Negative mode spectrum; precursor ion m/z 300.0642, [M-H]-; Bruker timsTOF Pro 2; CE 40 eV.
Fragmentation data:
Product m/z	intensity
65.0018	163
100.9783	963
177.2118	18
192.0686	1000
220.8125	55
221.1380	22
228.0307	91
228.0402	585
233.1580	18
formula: C13H16ClNO5
groups: carboxylic acid, amide, furan, aryl chloride
smiles: O=C(O)CCN(C(=O)c1ccc(Cl)o1)C1CCOCC1
